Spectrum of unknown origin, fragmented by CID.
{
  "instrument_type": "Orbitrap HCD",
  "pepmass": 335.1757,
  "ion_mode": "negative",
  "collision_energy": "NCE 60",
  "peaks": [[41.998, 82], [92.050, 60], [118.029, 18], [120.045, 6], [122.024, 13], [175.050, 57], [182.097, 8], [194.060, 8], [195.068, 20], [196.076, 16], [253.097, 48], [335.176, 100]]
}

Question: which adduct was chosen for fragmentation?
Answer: [M-H]-
Question: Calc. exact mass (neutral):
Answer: 336.1838
Question: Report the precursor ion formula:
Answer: C21H23N2O2-
Question: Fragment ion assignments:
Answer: 175.050 C9H7N2O2-; 92.050 C6H6N-; 41.998 CNO-
Question: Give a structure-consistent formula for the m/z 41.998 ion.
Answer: CNO-
Question: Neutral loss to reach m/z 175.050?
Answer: C12H16
Question: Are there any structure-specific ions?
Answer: 41.998 = cyanate
Question: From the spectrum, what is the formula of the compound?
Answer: C21H24N2O2
Question: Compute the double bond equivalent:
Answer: 11
Question: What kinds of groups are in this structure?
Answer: amide; benzene ring
Question: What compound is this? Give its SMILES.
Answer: c1cc(NC(=O)c2ccccc2)cc(C(=O)N(C)C2CCCCC2)c1
